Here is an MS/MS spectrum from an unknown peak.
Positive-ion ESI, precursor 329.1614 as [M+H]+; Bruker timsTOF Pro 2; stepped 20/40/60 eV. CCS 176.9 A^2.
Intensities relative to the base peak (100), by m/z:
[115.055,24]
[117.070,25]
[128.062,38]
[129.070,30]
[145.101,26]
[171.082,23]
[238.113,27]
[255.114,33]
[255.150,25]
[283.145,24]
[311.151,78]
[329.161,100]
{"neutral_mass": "328.1535", "neutral_losses": "H2O (water) to 311.151", "formula": "C17H20N4O3", "rdbe": "10", "groups": "carboxylic acid; amide; benzene ring", "smiles": "CCn1nncc1C(=O)NCC1CCCc2ccc(C(=O)O)cc21", "name": "8-{[(1-ethyl-1H-1,2,3-triazol-5-yl)formamido]methyl}-5,6,7,8-tetrahydronaphthalene-2-carboxylic acid"}
